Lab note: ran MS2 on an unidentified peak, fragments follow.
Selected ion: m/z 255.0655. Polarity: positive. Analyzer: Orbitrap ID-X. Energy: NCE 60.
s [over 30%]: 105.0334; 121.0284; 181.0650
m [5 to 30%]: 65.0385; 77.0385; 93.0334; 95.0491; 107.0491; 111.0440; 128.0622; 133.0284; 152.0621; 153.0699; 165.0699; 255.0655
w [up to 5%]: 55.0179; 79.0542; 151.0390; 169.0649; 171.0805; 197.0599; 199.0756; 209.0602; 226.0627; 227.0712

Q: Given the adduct [M+H]+, what is the neutral mass? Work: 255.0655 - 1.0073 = 254.0582 Da.
Only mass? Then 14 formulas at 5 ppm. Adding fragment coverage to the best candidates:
C6H12FN4O4P +0.8 ppm, 99%
C15H10O4 +1.2 ppm, 99%
C12H11FO5 -3.3 ppm, 70%
C10H11ClN4O2 +4.6 ppm, 82%
Candidate C15H10O4 preferred (+1.2 ppm, RDBE 11); candidates such as C6H12FN4O4P achieve the same coverage only with more heteroatom kinds.
Proposed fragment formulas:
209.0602 C14H9O2+, loss of CH2O2
133.0284 C8H5O2+, loss of C7H6O2
95.0491 C6H7O+, loss of C9H4O3
93.0334 C6H5O+, loss of C9H6O3
79.0542 C6H7+, loss of C9H4O4
77.0385 C6H5+, loss of C9H6O4; phenyl
65.0385 C5H5+, loss of C10H6O4
These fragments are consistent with 3,4'-DIHYDROXYFLAVONE, C15H10O4 (O=c1c(O)c(-c2ccc(O)cc2)oc2ccccc12).
Assigned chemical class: Phenylpropanoids and polyketides > Flavonoids > Flavones
